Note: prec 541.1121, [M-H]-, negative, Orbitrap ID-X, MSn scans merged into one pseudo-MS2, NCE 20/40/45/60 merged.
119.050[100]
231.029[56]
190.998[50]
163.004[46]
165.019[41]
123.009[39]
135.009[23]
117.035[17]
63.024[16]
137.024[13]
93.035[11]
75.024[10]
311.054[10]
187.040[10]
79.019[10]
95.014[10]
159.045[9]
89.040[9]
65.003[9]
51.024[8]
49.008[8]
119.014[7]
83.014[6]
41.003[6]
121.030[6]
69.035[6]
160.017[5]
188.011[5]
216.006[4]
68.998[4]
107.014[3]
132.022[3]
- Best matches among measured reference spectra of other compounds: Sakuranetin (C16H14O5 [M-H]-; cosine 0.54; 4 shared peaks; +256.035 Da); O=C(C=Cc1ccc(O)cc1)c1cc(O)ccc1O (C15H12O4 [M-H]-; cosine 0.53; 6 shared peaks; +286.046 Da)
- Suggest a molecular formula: C30H22O10
- Which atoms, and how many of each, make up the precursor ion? C30H21O10-
- What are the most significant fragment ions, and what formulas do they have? 231.029 C12H7O5-, 165.019 C8H5O4-, 163.004 C8H3O4-, 135.009 C7H3O3-, 123.009 C6H3O3-, 119.050 C8H7O-, 117.035 C8H5O-, 63.024 C5H3-
- So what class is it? Biflavonoids and polyflavonoids
- Which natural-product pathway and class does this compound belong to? Shikimates and Phenylpropanoids; Flavonoids; Flavanones
- Structure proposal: c1(O)cc2c(c(O)c1-c1c(O)cc(O)c3c1OC(c1ccc(O)cc1)CC3=O)C(=O)CC(c1ccc(O)cc1)O2
- Compound: Rhusflavone
- Known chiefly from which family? Anacardiaceae
